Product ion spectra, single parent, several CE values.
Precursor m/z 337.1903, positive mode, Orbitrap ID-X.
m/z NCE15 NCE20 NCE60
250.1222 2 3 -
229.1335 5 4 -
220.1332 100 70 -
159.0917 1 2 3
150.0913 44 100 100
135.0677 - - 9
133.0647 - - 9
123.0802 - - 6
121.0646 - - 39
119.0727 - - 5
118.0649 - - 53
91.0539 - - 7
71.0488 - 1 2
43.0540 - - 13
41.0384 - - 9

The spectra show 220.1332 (C13H18NO2+) as the strongest signal at low energy, with 150.0913 (C9H12NO+) taking its place at high energy.
ADDUCT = [M+H]+
FRAGMENTS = 220.1332 C13H18NO2+, 150.0913 C9H12NO+, 121.0646 C8H9O+, 118.0649 C8H8N+, 43.0540 C3H7+
FORMULA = C21H24N2O2
SMILES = COc1ccc(C(CNC(=O)C(C)C)c2c[nH]c3ccccc23)cc1
